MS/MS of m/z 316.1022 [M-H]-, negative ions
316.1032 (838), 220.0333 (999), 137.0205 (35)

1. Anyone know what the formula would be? C15H13F2N5O
2. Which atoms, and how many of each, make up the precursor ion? C15H12F2N5O-
3. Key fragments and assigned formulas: 220.0333 C10H4F2N3O-
4. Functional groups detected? amide, benzene ring, pyrazole, aryl fluoride
5. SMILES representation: Cc1cc(C(=O)Nc2cc(-c3c(F)cccc3F)[nH]n2)n(C)n1
6. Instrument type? Bruker timsTOF Pro 2
7. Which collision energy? stepped 20/40/60 eV
8. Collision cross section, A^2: 175.7
